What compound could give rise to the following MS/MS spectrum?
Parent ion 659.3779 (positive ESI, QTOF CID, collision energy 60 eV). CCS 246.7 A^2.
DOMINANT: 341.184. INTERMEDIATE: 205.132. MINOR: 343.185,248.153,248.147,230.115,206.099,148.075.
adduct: [2M+Na]+
neutral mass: 318.1943
precursor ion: C36H52N4NaO6+
fragments: 341.184 C18H26N2NaO3+, 205.132 C10H18N2NaO+
formula: C18H26N2O3
smiles: CCCC(=O)NCC1CCCN(C(=O)COc2ccccc2)C1
